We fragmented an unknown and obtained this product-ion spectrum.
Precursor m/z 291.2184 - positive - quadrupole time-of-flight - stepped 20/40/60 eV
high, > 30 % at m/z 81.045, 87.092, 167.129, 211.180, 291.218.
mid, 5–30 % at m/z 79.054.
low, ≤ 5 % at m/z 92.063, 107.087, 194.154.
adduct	[M+H]+
precursor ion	C16H27N4O+
formula	C16H26N4O
groups	amide, tertiary amine, piperazine, imidazole
smiles	O=C(CCC1CCCC1)N1CCN(Cc2c[nH]cn2)CC1
